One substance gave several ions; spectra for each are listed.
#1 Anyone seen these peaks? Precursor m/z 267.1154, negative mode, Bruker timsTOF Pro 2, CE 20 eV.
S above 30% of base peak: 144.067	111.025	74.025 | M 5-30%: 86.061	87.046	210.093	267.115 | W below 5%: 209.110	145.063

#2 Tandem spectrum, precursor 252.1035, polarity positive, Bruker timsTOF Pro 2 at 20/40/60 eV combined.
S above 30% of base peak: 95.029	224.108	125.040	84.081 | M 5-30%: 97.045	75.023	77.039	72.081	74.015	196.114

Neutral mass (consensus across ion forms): 268.1227 from 267.1154 as [M-H]-, 268.1228 from 252.1035 as [M+H-NH3]+
Formula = C13H17FN2O3
Fragments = from the [M+H-NH3]+ precursor, 224.108 C12H15FNO2+, 125.040 C7H6FO+, 97.045 C6H6F+, 95.029 C6H4F+, 84.081 C5H10N+
Smiles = C(NC(=O)COc1cccc(F)c1)C(C)(C)C(N)=O
Name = 3-[2-(3-fluorophenoxy)acetamido]-2,2-dimethylpropanamide
